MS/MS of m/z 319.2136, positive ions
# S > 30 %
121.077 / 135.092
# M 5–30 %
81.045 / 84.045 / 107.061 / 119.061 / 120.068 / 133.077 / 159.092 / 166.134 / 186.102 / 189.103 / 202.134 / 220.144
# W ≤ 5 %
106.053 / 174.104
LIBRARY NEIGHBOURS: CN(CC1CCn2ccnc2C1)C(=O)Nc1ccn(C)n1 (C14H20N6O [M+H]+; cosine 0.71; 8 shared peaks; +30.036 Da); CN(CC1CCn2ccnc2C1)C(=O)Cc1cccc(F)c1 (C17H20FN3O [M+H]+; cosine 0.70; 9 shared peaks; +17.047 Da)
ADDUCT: [M+H]+
FORMULA: C17H26N4O2
SMILES: CC(C)N1CC(C(=O)N(C)CC2CCn3ccnc3C2)CC1=O
INSTRUMENT: Bruker timsTOF Pro 2
COLLISION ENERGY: 60 eV
CCS: 167.4
